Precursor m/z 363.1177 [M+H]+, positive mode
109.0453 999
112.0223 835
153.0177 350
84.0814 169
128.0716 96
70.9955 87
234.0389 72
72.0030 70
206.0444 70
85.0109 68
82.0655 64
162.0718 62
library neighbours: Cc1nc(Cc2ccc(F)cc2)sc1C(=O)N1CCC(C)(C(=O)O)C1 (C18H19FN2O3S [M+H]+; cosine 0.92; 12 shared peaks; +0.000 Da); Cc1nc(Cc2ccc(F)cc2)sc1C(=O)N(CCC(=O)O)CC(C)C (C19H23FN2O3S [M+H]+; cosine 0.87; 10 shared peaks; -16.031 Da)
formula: C18H19FN2O3S
fragments: 128.0716 C6H10NO2+; 109.0453 C7H6F+; 84.0814 C5H10N+
smiles: Cc1nc(Cc2ccc(F)cc2)sc1C(=O)N1CCCC(C(=O)O)C1
instrument: Bruker timsTOF Pro 2
collision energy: 60 eV
ccs: 185.7
